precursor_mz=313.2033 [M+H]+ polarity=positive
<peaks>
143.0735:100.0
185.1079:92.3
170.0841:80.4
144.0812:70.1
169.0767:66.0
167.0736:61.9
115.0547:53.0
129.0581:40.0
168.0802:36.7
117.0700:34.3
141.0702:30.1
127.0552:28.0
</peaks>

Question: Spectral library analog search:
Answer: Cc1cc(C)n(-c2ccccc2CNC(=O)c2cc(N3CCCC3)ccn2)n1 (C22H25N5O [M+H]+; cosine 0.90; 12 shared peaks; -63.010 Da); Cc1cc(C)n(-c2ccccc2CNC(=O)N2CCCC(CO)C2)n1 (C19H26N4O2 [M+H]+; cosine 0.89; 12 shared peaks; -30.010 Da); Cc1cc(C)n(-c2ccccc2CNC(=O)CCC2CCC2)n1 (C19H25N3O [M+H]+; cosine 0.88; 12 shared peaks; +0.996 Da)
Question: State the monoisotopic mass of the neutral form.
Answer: 312.1950
Question: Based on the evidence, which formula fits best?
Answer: C18H24N4O
Question: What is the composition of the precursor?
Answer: C18H25N4O+
Question: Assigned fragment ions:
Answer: 185.1079 C12H13N2+; 170.0841 C11H10N2+; 169.0767 C11H9N2+; 168.0802 C12H10N+; 167.0736 C12H9N+
Question: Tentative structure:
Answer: Cc1cc(C)n(-c2ccccc2CNC(=O)N(C)C2CCC2)n1
Question: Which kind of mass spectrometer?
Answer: Bruker timsTOF Pro 2
Question: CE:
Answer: 60 eV
Question: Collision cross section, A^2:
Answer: 175.7
